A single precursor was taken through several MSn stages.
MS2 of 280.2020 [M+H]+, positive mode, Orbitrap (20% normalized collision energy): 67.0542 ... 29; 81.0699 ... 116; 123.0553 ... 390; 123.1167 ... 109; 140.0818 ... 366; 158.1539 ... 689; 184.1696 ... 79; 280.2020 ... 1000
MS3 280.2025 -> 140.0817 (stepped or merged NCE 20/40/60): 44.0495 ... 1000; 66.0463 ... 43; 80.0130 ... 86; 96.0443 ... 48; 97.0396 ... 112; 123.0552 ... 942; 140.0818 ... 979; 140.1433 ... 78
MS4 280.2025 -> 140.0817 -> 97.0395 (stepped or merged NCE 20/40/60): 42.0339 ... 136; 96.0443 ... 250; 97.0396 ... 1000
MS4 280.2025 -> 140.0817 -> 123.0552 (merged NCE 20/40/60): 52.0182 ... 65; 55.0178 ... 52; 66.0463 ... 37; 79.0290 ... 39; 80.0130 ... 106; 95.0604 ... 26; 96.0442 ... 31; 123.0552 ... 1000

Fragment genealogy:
C15H26N3O2+ -(C9H16O)-> C6H10N3O+ -(C2H5N)-> C4H5N2O+
C15H26N3O2+ -(C9H16O)-> C6H10N3O+ -(H3N)-> C6H7N2O+
State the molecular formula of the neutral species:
C15H25N3O2
Inferred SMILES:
CC(NC(CCO)C1CCCCC1)c1ccc(=O)[nH]n1
